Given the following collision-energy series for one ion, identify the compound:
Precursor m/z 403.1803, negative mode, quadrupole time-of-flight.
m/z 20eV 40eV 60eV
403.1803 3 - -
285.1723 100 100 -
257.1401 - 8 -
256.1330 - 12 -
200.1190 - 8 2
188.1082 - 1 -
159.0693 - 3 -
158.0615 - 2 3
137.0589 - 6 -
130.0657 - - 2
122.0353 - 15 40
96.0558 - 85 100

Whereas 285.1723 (C16H21N4O-) is the most intense fragment under gentle conditions, 96.0558 (C4H6N3-) prevails under harsh ones.
Q: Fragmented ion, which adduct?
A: [M-H]-
Q: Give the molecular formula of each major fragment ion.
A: 285.1723 C16H21N4O-; 122.0353 C5H4N3O-; 96.0558 C4H6N3-
Q: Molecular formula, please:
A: C20H28N4O3S
Q: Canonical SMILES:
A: CCN(CC(=O)Nc1cc(C)nn1C1CCS(=O)(=O)C1)c1ccc(C)cc1C
